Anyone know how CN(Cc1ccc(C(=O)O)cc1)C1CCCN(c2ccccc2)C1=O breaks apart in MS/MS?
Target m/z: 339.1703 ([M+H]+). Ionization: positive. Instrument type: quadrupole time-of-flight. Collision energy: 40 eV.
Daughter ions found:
strong (>30%): 135.0448 [C8H7O2+] 146.0973 [C10H12N+] 218.1185 [C13H16NO2+]
medium (5-30%): 84.0819 [C5H10N+] 107.0502 [C7H7O+] 280.1344 [C18H18NO2+]
weak (<5%): 77.0398 [C6H5+] 82.0663 [C5H8N+] 104.0503 [C7H6N+] 130.0659 [C9H8N+] 131.0734 [C9H9N+] 144.0816 [C10H10N+] 148.1130 [C10H14N+] 175.1236 [C11H15N2+]
CCS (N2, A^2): 185.6
